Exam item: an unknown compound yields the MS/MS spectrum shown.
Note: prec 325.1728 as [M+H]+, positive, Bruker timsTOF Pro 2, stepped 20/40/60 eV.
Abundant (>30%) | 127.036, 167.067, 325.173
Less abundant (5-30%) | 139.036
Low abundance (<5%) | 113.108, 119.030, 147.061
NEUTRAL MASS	324.1649
FORMULA	C17H22F2N2O2
SMILES	O=C(N1CCN(CCO)CC1)C1(c2c(F)cccc2F)CCC1
